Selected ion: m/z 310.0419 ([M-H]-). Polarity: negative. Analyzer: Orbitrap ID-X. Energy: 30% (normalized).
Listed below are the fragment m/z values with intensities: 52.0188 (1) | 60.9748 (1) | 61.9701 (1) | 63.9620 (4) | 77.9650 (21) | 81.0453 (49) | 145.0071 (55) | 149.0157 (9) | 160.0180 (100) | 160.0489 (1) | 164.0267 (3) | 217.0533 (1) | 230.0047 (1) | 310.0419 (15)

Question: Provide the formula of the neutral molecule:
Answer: C13H14ClN3O2S
Question: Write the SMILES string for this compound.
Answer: Cn1cc(S(=O)(=O)NC2CCc3c(Cl)cccc32)cn1
